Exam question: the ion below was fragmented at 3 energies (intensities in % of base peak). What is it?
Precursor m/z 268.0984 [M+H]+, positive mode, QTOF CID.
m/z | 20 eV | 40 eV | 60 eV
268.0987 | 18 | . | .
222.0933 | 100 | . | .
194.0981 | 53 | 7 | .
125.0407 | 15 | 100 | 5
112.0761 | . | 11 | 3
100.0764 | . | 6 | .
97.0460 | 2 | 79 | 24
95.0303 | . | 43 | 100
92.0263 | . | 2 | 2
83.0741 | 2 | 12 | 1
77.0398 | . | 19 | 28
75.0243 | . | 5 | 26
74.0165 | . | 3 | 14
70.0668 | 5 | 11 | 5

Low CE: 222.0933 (C12H13FNO2+) most intense. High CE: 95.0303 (C6H4F+) most intense.
FRAGMENTS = 222.0933 C12H13FNO2+; 194.0981 C11H13FNO+; 125.0407 C7H6FO+; 112.0761 C6H10NO+; 97.0460 C6H6F+; 95.0303 C6H4F+; 83.0741 C5H9N+; 70.0668 C4H8N+
FORMULA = C13H14FNO4
SMILES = O=C(O)C1CCCN1C(=O)COc1ccccc1F
